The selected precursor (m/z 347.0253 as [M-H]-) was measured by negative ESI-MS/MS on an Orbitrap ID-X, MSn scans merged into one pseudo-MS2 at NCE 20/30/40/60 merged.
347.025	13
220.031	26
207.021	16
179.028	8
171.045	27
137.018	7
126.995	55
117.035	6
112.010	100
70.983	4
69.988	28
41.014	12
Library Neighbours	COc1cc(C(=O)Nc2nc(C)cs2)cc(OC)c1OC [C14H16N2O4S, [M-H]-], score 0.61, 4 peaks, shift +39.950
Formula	C16H13ClN2O3S
Precursor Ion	C16H12ClN2O3S-
Smiles	c1(COc2ccccc2Cl)ccc(C(=O)Nc2ncc(C)s2)o1
